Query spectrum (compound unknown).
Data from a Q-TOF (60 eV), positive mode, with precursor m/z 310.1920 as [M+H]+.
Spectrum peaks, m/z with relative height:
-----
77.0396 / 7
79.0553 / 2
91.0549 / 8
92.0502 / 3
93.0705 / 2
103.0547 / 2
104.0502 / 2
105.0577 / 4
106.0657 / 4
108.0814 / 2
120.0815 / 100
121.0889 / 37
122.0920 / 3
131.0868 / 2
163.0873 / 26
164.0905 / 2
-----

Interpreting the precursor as [M+H]+ gives M = 310.1920 - 1.0073, i.e. 309.1847 Da.
Formula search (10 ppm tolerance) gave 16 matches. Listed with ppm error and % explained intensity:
C16H24FN3O2 -1.7 ppm, 98%
C19H23N3O +2.0 ppm, 98%
C17H28NO2P -3.4 ppm, 85%
C12H20FN9 +7.0 ppm, 85%
C16H27N3OS -8.9 ppm, 98%
Parsimony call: C19H23N3O (+2.0 ppm, RDBE 10) beats C16H24FN3O2, which covers the fragments equally but needs more heteroatom kinds.
Assign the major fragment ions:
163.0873 C9H11N2O+, loss of C10H13N
121.0889 C8H11N+, loss of C11H13N2O
120.0815 C8H10N+, loss of C11H14N2O
106.0657 C7H8N+, loss of C12H16N2O
105.0577 C7H7N+, loss of C12H17N2O
91.0549 C7H7+, loss of C12H17N3O; benzyl/tropylium
77.0396 C6H5+, loss of C13H19N3O; phenyl
Cleaved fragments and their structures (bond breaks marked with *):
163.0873 *C(=O)NCc1cnc(C)cc1C
121.0889 *Cc1cnc(C)cc1C
120.0815 *Cc1cnc(C)cc1C
106.0657 *c1cnc(C)cc1C
It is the C19H23N3O compound drawn as Cc1cc(C)c(CNC(=O)N2CCc3ccccc3CC2)cn1.
